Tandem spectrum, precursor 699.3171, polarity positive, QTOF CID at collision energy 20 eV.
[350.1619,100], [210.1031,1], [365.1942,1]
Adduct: [2M+H]+
Formula: C19H19N5O2
Fragments: 350.1619 C19H20N5O2+
Smiles: O=C(CN1CCCNC1=O)Nc1cccc(-c2nc3ccccc3[nH]2)c1
Name: N-[3-(1H-1,3-benzodiazol-2-yl)phenyl]-2-(2-oxo-1,3-diazinan-1-yl)acetamide
